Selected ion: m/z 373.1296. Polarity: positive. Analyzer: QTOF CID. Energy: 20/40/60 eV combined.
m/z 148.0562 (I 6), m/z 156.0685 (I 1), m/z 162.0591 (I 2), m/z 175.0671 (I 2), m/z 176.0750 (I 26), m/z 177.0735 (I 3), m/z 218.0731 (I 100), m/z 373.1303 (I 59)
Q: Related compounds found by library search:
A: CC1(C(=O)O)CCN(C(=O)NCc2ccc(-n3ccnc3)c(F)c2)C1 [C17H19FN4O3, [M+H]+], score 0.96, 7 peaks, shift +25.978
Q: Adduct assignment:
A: [M+H]+
Q: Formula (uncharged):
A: C16H16F4N4O2
Q: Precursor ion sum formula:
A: C16H17F4N4O2+
Q: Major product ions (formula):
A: 176.0750 C7H10F2N2O+
Q: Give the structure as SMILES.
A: O=C(NCc1ccc(-n2ccnc2)c(F)c1)N1CCC(O)(C(F)(F)F)C1
Q: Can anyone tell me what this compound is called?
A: N-{[3-fluoro-4-(1H-imidazol-1-yl)phenyl]methyl}-3-hydroxy-3-(trifluoromethyl)pyrrolidine-1-carboxamide
